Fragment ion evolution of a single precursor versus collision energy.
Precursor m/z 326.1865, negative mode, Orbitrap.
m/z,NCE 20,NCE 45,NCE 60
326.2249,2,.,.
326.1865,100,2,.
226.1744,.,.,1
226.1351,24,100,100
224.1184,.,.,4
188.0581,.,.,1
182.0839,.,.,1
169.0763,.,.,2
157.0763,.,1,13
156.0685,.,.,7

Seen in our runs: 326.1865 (C19H24N3O2-) tops the low-energy scan, 226.1351 (C14H16N3-) tops the high-energy scan.
Question: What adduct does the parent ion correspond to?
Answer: [M-H]-
Question: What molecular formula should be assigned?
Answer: C19H25N3O2
Question: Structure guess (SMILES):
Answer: CC(C)(C)OC(=O)N1CCCC(c2ncc(-c3ccccc3)[nH]2)C1
Question: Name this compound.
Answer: tert-Butyl 3-(4-phenyl-1H-imidazol-2-yl)piperidine-1-carboxylate
